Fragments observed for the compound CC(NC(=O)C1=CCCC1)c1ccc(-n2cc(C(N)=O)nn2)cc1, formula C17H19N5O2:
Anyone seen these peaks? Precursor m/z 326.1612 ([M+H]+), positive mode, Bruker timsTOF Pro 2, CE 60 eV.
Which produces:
115.055 999
120.082 764 C8H10N+
103.055 671 C8H7+
77.039 414 C6H5+
128.050 396 C9H6N+
91.055 390 C7H7+
142.066 352 C10H8N+
118.066 272 C8H8N+
143.073 270 C10H9N+
93.058 247 C6H7N+
144.081 234 C10H10N+
116.050 193 C8H6N+
117.058 178 C8H7N+
170.061 155 C11H8NO+
117.070 155
119.074 154 C8H9N+
94.066 125 C6H8N+
95.049 115 C6H7O+
141.057 95 C10H7N+
127.055 92
CCS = 191.4
